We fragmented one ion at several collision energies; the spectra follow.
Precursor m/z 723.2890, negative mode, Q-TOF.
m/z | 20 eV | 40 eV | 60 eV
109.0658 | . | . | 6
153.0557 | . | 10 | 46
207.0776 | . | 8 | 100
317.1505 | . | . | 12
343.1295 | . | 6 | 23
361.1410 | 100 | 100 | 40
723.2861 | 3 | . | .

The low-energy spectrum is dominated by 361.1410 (C18H21N2O6-), the high-energy spectrum by 207.0776 (C10H11N2O3-).
{"adduct": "[2M-H]-", "formula": "C18H22N2O6", "smiles": "COc1cc(NC(=O)CC2(C(=O)O)CCCC2)ccc1N1CCOC1=O"}
